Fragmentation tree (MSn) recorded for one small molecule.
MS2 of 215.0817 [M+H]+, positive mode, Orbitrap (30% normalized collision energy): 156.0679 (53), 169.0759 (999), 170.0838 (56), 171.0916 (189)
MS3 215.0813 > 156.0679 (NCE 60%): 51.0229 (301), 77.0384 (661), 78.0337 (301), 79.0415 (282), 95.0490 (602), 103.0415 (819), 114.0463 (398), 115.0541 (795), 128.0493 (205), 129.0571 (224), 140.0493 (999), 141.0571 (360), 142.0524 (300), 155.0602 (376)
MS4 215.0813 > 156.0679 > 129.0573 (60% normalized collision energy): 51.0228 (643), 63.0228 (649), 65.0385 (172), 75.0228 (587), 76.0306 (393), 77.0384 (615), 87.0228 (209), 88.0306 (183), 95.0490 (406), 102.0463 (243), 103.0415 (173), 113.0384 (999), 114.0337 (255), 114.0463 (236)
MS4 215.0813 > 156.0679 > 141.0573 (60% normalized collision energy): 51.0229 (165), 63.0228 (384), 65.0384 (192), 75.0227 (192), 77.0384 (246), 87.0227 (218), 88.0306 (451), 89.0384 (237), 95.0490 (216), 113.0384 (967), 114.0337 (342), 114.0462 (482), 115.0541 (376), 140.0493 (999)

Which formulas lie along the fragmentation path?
C12H11N2O2+ -(C2H3O2)-> C10H8N2+ -(CHN)-> C9H7N+
C12H11N2O2+ -(C2H3O2)-> C10H8N2+ -(HN)-> C10H7N+
{"formula": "C12H10N2O2", "smiles": "C1(c2nc3ccccc3nc2C(=O)O)CC1"}
